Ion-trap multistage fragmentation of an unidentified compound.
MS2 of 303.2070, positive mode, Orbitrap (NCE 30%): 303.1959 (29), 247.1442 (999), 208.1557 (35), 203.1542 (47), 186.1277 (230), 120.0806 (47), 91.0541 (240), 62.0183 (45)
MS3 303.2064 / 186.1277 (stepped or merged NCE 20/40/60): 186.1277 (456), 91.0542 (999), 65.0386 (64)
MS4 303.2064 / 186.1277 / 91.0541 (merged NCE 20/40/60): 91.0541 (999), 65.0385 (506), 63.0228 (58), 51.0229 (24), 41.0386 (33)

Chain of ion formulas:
C18H27N2O2+, minus C5H11NO2 gives C13H16N+, minus C6H9N gives C7H7+
Adduct: [M+H]+
Formula: C18H26N2O2
Smiles: c1ccc(CN2CC3(CCCN3C(=O)OC(C)(C)C)C2)cc1
